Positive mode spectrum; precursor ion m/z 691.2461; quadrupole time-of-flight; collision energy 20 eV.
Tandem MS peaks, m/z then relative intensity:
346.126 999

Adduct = [2M+H]+
Formula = C16H18F3NO4
